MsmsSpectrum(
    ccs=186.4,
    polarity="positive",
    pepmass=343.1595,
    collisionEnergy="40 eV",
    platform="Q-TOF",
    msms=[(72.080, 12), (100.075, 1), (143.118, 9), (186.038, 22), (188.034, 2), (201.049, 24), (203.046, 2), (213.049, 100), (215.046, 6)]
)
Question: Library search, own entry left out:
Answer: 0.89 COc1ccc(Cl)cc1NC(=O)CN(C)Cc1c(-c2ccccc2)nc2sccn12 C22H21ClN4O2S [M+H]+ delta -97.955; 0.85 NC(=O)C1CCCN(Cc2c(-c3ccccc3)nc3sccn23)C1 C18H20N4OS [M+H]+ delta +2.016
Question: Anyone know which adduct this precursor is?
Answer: [M+H]+
Question: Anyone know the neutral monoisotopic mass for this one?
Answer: 342.1514
Question: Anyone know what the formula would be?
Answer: C18H22N4OS
Question: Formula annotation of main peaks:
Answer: 213.049 C12H9N2S+, 201.049 C11H9N2S+, 72.080 C4H10N+
Question: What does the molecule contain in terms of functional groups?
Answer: amide, tertiary amine, benzene ring, imidazole, thiazole
Question: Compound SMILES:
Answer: CN(CC(=O)NC(C)C)Cc1c(-c2ccccc2)nc2sccn12
Question: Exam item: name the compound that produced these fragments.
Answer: 2-[methyl({6-phenylimidazo[2,1-b][1,3]thiazol-5-yl}methyl)amino]-N-(propan-2-yl)acetamide
